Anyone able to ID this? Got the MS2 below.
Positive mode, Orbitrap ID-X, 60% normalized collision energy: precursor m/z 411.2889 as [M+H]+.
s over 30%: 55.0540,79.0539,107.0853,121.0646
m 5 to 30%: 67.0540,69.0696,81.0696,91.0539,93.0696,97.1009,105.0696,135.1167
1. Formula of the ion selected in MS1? C27H39O3+
2. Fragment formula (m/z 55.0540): C4H7+
3. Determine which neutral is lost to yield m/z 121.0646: C19H30O2
4. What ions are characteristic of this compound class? 69.0696 = prenyl cation
5. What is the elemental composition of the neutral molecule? C27H38O3
6. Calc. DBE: 9
7. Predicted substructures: ester; ketone; steroid-type tetracycle
8. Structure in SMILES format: CC12C=CC(=O)C=C1CCC1C2CCC2(C)C(OC(=O)CCC3CCCC3)CCC12
9. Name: Boldenone Cypionate
